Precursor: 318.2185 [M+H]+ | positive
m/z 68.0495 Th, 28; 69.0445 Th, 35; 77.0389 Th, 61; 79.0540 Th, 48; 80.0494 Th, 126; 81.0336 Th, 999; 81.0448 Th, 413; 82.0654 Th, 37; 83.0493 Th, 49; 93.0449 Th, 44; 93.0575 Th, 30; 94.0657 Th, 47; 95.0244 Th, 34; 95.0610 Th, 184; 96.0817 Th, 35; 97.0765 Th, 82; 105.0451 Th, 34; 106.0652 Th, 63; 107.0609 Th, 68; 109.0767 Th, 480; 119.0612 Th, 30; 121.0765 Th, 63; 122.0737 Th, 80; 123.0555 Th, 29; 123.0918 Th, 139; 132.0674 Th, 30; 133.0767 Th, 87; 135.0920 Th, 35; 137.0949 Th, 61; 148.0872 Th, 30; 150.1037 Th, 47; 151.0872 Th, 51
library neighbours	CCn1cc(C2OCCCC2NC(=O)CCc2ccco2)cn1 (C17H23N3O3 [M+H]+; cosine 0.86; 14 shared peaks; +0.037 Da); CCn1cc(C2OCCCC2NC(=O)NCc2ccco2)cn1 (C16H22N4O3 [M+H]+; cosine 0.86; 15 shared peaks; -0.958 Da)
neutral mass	317.2103
formula	C18H27N3O2
fragments	123.0918 C7H11N2+; 109.0767 C6H9N2+; 95.0610 C5H7N2+; 81.0448 C4H5N2+; 81.0336 C5H5O+
smiles	CCn1cc(C2OCCCC2NC(C)CCc2ccco2)cn1
instrument	Bruker timsTOF Pro 2
collision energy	60 eV
ccs	174.6
